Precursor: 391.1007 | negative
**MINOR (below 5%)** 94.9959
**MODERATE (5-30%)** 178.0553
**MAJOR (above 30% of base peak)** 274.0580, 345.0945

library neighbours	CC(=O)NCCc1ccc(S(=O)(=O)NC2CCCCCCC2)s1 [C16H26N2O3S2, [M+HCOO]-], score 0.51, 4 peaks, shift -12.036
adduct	[M+HCOO]-
neutral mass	346.1021
candidate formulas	C10H19FN2O10 (+0.4 ppm), C14H22N2O4S2 (+1.1 ppm), C10H18F3N4O4P (+2.1 ppm), C13H25F2O2PS2 (+6.7 ppm), C17H24ClFS2 (+9.5 ppm); 92 CHNOPSFCl formulas within 10 ppm
formula	C14H22N2O4S2
fragments	345.0945 C14H21N2O4S2-, 274.0580 C11H16NO3S2-, 178.0553 C6H12NO3S-
neutral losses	CH2O2 (formic acid from the adduct) to 345.0945
name	N-[2-(5-{[3-(propan-2-yloxy)azetidin-1-yl]sulfonyl}thiophen-2-yl)ethyl]acetamide
smiles	CC(=O)NCCc1ccc(S(=O)(=O)N2CC(OC(C)C)C2)s1
instrument	Bruker timsTOF Pro 2
collision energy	20 eV
ccs	194.3
